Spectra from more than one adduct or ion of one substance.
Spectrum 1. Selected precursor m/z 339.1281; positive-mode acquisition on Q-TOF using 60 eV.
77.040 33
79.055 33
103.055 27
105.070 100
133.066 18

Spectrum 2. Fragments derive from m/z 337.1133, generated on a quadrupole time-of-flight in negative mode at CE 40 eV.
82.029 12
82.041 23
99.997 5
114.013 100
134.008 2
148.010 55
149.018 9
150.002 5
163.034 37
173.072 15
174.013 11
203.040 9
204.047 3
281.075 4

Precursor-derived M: 338.1208 from 339.1281 as [M+H]+; 338.1206 from 337.1133 as [M-H]-.
- Molecular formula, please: C18H18N4OS
- Which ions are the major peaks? from the [M-H]- precursor, 203.040 C9H7N4S-; 174.013 C8H4N3S-; 114.013 C3H4N3S-; 99.997 C2H2N3S-; 82.041 C3H4N3-
- Structure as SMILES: Cc1cc(C)cc(C(=O)Nc2ccccc2Sc2nncn2C)c1
